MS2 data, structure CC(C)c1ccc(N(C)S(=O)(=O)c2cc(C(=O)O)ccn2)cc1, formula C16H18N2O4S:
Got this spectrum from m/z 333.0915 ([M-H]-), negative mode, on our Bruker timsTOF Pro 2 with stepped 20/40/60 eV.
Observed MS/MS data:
<masses>333.092 289.102 212.075 148.114</masses>
<heights>6 6 57 100</heights>
<ion>"C16H17N2O4S-" "C15H17N2O2S-" "C10H14NO2S-" "C10H14N-"</ion>
CCS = 178.1
